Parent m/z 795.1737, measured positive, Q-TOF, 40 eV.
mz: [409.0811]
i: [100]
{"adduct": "[2M+Na]+", "formula": "C17H17F3N2O3S"}
